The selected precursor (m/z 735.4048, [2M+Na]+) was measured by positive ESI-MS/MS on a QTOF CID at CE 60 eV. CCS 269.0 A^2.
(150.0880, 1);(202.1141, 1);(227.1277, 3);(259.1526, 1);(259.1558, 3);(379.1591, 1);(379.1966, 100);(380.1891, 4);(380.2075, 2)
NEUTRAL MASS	356.2073
FORMULA	C17H24N8O
PRECURSOR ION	C34H48N16NaO2+
GROUPS	methoxy, tertiary amine, pyrrolidine
SMILES	n1nc2cnccn2c1C1CC(OC)CN1Cc1ncnn1CC(C)C
